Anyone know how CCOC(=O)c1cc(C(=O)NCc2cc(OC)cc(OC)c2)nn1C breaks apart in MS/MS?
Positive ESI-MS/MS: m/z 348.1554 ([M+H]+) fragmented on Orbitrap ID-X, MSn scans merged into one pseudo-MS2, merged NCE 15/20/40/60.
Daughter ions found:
S (over 30%): 151.075 [C9H11O2+] | M (5 to 30%): 65.038 77.038 [C6H5+] 78.046 [C6H6+] 91.054 [C7H7+] 95.049 [C6H7O+] 121.065 [C8H9O+] 348.156 [C17H22N3O5+]
